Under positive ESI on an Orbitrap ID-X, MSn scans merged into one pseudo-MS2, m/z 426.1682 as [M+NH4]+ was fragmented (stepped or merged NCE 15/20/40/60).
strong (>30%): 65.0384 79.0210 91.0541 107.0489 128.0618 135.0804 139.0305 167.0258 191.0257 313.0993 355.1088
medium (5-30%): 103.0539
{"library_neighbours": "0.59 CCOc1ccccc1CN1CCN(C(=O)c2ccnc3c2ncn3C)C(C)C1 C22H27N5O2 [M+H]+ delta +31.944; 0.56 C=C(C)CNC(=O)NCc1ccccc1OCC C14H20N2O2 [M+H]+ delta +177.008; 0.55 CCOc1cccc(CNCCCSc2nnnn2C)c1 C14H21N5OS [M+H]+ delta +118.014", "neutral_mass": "408.1340", "formula": "C21H25ClO6", "precursor_ion": "C21H29ClNO6+", "fragments": "313.0993 C19H18ClO2+; 191.0257 C11H8ClO+; 167.0258 C9H8ClO+; 139.0305 C8H8Cl+; 135.0804 C9H11O+; 107.0489 C7H7O+; 91.0541 C7H7+; 65.0384 C5H5+", "rdbe": "9", "class": "Organooxygen compounds / Carbohydrates and carbohydrate conjugates", "groups": "alcohol, benzene ring, aryl chloride", "smiles": "CCOc1ccc(Cc2cc(C3OC(CO)C(O)C(O)C3O)ccc2Cl)cc1", "name": "Dapagliflozin"}
